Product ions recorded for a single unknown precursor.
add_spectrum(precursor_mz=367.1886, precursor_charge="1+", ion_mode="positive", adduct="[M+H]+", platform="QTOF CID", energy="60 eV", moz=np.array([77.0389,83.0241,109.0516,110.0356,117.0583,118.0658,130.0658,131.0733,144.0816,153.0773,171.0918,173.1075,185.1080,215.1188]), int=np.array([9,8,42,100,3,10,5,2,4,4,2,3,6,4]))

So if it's [M+H]+, the molecule itself is 367.1886 - 1.0073 = 366.1813 Da.
60 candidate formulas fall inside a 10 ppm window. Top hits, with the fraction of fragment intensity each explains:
C19H22N6O2 +2.5 ppm, 100%
C14H23ClN10 +4.8 ppm, 100%
C18H26N2O6 +6.1 ppm, 100%
Same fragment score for C19H22N6O2 and C14H23ClN10; reported formula C19H22N6O2 (error +2.5 ppm, RDBE 12).
Reading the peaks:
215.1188 C13H15N2O+, loss of C6H8N4O
185.1080 C12H13N2+, loss of C7H10N4O2
153.0773 C6H9N4O+, loss of C13H14N2O
110.0356 C4H4N3O+, loss of C15H19N3O
109.0516 C4H5N4+, loss of C15H18N2O2
77.0389 C6H5+, loss of C13H18N6O2; phenyl
Substructures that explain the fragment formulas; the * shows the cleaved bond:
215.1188 *OCC(*)c1c(C)nn(-c2ccccc2)c1C
185.1080 *C(*)c1c(C)nn(-c2ccccc2)c1C
153.0773 *CCN(*)C(=O)c1ncn(C)n1
110.0356 *C(=O)c1ncn(C)n1
Record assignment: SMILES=Cc1nn(-c2ccccc2)c(C)c1C1COCCN1C(=O)c1ncn(C)n1; formula=C19H22N6O2
